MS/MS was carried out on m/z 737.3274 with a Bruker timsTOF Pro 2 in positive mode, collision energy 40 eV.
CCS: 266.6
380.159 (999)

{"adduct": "[2M+Na]+", "formula": "C19H23N3O4", "fragments": "380.159 C19H23N3NaO4+"}
